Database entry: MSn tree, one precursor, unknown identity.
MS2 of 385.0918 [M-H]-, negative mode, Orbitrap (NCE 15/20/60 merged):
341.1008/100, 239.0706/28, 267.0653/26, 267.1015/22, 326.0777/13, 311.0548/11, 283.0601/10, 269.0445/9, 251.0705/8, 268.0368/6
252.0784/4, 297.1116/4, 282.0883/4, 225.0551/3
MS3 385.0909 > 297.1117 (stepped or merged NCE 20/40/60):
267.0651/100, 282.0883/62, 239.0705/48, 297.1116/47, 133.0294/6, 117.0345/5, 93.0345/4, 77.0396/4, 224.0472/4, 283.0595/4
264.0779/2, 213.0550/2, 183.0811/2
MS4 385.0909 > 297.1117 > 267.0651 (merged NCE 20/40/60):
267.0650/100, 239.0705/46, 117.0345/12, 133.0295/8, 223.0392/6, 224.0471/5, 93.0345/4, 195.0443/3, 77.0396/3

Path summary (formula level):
C20H17O8- -(C2O4)-> C18H17O4- -(C2H6)-> C16H11O4-
From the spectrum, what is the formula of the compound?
C20H18O8
Likely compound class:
Biphenyls and derivatives
Any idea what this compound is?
Terphenolide
Inferred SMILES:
COc1cc(-c2ccc(O)cc2)c(OC)c(O)c1C1=CC(=O)OC1CC(=O)O
